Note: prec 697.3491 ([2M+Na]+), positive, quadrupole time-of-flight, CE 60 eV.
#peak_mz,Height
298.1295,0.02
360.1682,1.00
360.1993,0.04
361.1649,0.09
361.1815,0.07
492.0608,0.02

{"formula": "C20H23N3O2", "fragments": "360.1682 C20H23N3NaO2+"}
